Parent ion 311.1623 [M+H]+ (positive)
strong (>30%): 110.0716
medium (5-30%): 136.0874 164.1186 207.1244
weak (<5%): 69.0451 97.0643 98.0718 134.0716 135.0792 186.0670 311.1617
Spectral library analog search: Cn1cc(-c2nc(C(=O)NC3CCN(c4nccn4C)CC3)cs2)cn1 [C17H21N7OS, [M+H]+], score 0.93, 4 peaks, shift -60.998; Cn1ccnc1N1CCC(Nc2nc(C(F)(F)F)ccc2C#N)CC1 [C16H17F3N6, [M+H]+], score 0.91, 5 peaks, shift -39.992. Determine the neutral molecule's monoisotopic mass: 310.1542. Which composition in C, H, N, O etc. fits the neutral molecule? C16H18N6O. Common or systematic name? 5-cyano-N-[1-(1-methyl-1H-imidazol-2-yl)piperidin-4-yl]pyridine-2-carboxamide. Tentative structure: C(=O)(NC1CCN(c2nccn2C)CC1)c1ccc(C#N)cn1. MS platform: Bruker timsTOF Pro 2. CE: 40 eV. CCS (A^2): 176.3.
